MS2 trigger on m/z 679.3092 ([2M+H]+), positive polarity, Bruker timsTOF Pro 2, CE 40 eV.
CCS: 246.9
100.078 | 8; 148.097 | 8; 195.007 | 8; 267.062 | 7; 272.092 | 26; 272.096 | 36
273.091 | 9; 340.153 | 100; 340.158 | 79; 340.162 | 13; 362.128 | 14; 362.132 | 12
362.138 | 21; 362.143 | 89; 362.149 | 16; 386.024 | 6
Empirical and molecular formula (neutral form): C17H25NO4S. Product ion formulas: 100.078 C5H10NO+. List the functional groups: amide, sulfone, benzene ring. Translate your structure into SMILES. O=S(C)(=O)c1ccc(OCCCC(=O)N(C)C(C)C2CC2)cc1. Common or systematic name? N-(1-cyclopropylethyl)-4-(4-methanesulfonylphenoxy)-N-methylbutanamide.
